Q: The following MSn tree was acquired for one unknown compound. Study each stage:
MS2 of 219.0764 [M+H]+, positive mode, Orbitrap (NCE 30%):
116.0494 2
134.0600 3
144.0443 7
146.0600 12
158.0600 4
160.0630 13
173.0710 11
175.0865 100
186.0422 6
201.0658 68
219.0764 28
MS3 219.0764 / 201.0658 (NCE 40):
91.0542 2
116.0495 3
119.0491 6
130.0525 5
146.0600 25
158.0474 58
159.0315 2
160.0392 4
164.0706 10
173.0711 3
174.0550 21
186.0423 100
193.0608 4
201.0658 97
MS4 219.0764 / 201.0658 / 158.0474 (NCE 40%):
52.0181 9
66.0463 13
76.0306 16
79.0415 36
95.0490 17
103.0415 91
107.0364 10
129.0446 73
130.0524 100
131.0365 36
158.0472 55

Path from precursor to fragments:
C11H11N2O3+, minus H2O gives C11H9N2O2+, minus C2H3O gives C9H6N2O+
Give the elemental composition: C11H10N2O3. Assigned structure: Cn1nc(CC(=O)O)c2ccccc2c1=O.
